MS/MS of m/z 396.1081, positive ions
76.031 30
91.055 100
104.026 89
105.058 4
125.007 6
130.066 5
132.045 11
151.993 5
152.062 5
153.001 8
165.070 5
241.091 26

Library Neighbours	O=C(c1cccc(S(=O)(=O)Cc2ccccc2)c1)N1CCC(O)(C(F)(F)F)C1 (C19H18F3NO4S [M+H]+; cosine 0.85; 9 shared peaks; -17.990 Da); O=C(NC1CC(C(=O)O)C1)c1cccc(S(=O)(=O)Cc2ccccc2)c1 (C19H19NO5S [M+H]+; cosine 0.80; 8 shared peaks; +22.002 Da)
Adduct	[M+H]+
Neutral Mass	395.1003
Candidate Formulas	C19H19F2NO4S (+1.4 ppm), C11H15F6N5O4 (-5.1 ppm), C12H19ClF5N5S (+9.7 ppm); 162 CHNOPSFCl formulas within 10 ppm
Formula	C19H19F2NO4S
Fragments	132.045 C5H7FNO2+; 91.055 C7H7+; 76.031 C6H4+
Smiles	O=C(c1cccc(S(=O)(=O)Cc2ccccc2)c1)N1CC(OCC(F)F)C1
Name	3-(2,2-difluoroethoxy)-1-(3-phenylmethanesulfonylbenzoyl)azetidine
Instrument	Bruker timsTOF Pro 2
Collision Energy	60 eV
Ccs	189.2
